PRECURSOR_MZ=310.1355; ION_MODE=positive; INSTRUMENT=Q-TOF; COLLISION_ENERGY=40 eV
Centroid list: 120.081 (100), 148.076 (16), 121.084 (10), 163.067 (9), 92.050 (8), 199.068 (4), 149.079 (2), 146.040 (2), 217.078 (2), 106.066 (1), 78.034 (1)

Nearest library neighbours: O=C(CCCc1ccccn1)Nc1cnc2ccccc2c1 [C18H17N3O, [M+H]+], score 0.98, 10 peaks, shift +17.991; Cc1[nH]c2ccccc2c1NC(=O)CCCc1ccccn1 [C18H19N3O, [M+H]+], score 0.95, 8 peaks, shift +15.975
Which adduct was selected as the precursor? [M+H]+
What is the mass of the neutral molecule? 309.1277
Candidate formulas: C18H16FN3O (+1.6 ppm), C14H22ClF2NO2 (-8.1 ppm), C11H21FN3O4P (+9.2 ppm); 33 CHNOPSFCl formulas within 10 ppm
What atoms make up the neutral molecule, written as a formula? C18H16FN3O
Note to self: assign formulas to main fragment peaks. 199.068 C12H8FN2+; 163.067 C9H8FN2+; 148.076 C9H10NO+; 120.081 C8H10N+; 92.050 C6H6N+
Propose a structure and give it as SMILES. c12cccc(F)c1ncc(NC(=O)CCCc1ccccn1)c2
